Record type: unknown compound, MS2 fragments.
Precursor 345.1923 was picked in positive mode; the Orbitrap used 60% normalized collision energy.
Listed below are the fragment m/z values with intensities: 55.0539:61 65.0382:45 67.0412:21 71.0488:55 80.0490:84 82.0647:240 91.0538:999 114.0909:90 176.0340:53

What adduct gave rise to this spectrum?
[M+H]+
Uncharged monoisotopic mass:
344.1848
Which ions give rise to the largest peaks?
114.0909 C6H12NO+, 91.0538 C7H7+, 82.0647 C5H8N+, 80.0490 C5H6N+, 71.0488 C4H7O+, 65.0382 C5H5+, 55.0539 C4H7+
Interpret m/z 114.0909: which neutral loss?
C12H13N3O2
Hallmark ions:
91.0538 = benzyl/tropylium
Chemical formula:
C18H24N4O3
Present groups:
methoxy, urea, benzene ring, pyrrolidine, pyrazole
What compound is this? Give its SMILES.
COCC1CC(OC)CN1C(=O)Nc1cnn(Cc2ccccc2)c1
